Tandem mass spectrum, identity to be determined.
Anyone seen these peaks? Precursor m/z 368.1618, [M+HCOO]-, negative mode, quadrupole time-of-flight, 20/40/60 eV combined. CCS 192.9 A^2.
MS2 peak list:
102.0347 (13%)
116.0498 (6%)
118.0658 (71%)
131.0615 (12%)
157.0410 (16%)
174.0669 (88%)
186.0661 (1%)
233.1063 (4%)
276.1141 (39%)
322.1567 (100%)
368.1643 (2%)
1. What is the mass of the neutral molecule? 323.1634
2. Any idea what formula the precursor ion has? C20H22N3O4-
3. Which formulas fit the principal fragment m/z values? 322.1567 C19H20N3O2-, 276.1141 C17H14N3O-, 174.0669 C9H8N3O-, 157.0410 C9H5N2O-, 118.0658 C8H8N-
4. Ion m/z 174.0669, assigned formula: C9H8N3O-
5. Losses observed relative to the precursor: CH2O2 (formic acid from the adduct) to 322.1567
6. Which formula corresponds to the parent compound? C19H21N3O2
7. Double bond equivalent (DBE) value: 11
8. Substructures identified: nitrile; urea; benzene ring
9. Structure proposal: CCOC(CNC(=O)NCc1cccc(C#N)c1)c1ccccc1
